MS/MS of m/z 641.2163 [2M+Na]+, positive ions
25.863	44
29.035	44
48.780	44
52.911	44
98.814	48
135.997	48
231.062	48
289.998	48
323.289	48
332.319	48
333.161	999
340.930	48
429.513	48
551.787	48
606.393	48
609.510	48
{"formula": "C14H19N3O3S", "smiles": "CCC(O)CN(c1ccccc1)S(=O)(=O)c1cnn(C)c1", "name": "N-(2-hydroxybutyl)-1-methyl-N-phenyl-1H-pyrazole-4-sulfonamide", "instrument": "Bruker timsTOF Pro 2", "collision_energy": "20/40/60 eV combined", "ccs": "240.6"}
